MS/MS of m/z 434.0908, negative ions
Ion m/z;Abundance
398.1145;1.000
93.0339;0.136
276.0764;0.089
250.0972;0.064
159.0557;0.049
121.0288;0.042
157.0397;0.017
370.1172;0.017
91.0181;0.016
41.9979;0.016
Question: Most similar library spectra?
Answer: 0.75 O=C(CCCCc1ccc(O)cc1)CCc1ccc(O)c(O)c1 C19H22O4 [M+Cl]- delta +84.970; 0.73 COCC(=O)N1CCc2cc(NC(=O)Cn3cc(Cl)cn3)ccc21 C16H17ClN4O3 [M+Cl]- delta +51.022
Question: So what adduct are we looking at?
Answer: [M+Cl]-
Question: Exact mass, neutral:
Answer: 399.1219
Question: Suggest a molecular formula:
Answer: C23H17N3O4
Question: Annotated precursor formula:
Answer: C23H17ClN3O4-
Question: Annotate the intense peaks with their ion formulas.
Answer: 398.1145 C23H16N3O4-; 159.0557 C9H7N2O-; 93.0339 C6H5O-
Question: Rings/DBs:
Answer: 17
Question: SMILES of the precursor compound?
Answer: Cc1nc2ccccc2c(=O)n1-c1cccc(NC(=O)c2ccc3c(c2)OCO3)c1
Question: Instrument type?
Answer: Orbitrap ID-X, MSn scans merged into one pseudo-MS2
Question: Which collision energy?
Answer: stepped or merged NCE 15/20/40/60
